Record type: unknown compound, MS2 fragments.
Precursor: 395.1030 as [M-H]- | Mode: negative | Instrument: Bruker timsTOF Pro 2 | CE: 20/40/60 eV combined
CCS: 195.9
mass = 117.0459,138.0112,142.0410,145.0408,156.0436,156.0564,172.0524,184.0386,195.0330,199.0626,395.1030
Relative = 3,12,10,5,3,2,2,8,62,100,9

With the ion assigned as [M-H]-, the free molecule has mass 395.1030 + 1.0073 = 396.1103.
Of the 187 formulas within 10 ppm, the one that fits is C19H17ClN6O2 (+0.3 ppm, RDBE 14).
Reading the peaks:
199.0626 C10H7N4O-, loss of C9H9ClN2O
195.0330 C9H8ClN2O-, loss of C10H8N4O
145.0408 C8H5N2O-, loss of C11H11ClN4O
138.0112 C7H5ClN-, loss of C12H11N5O2
These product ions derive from c1ccc2c(=O)n(C)c3nnc(CNc4ccc(C(=O)NC)c(Cl)c4)n3c2c1, molecular formula C19H17ClN6O2.
